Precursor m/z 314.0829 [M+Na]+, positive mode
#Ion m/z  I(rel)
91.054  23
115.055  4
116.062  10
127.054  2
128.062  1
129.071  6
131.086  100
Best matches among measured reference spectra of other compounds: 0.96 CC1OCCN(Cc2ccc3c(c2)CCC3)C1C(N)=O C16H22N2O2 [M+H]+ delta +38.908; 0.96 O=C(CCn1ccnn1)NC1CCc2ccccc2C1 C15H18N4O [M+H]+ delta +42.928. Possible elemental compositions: C10H20F3NOS2 (-0.6 ppm), C15H17NO3S (+2.6 ppm), C13H19F2NS2 (+3.4 ppm), C12H16ClF2N3O (-4.5 ppm); 31 CHNOPSFCl formulas within 10 ppm. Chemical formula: C15H17NO3S. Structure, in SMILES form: Cc1cc(CS(=O)(=O)Cc2ccc3c(c2)CCC3)no1. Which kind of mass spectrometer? Bruker timsTOF Pro 2. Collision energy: 40 eV. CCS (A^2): 247.0.
